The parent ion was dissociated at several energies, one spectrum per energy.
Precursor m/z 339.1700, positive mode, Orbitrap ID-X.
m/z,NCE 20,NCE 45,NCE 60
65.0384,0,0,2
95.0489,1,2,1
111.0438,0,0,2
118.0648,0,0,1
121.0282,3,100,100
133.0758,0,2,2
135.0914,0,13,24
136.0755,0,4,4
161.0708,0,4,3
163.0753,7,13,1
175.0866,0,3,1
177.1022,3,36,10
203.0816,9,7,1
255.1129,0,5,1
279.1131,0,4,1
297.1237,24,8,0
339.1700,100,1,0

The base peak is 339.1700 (C20H23N2O3+) when the collision energy is low and 121.0282 (C7H5O2+) when it is high.
Precursor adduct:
[M+H]+
Assign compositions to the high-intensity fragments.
297.1237 C17H17N2O3+, 177.1022 C10H13N2O+, 163.0753 C10H11O2+, 135.0914 C8H11N2+, 121.0282 C7H5O2+
Identify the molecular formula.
C20H22N2O3
Any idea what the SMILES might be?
CC(=O)N1CCc2ccc(NC(=O)c3ccc(OC(C)C)cc3)cc21
